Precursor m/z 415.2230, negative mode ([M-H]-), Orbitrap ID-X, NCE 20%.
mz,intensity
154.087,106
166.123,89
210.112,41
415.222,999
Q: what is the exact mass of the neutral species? 416.2311. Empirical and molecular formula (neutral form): C23H32N2O5. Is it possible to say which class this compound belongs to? Organic acids and derivatives > Carboxylic acids and derivatives > Amino acids, peptides, and analogues. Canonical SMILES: CCOC(=O)C(CCc1ccccc1)NC(C)C(=O)N1C(C(=O)O)CC2CCCC21. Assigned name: Ramipril (Altace).
